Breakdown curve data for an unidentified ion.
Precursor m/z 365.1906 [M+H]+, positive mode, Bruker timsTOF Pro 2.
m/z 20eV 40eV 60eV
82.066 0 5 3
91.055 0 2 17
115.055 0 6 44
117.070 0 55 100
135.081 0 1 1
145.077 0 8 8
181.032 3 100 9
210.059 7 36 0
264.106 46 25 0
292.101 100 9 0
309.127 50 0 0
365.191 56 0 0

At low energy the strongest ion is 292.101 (C15H18NO3S+), but at high energy 117.070 (C9H9+) outgrows it.
Formula: C19H28N2O3S
Smiles: CC(C)(C)NC(=O)C1CCN(S(=O)(=O)c2ccc3c(c2)CCC3)CC1
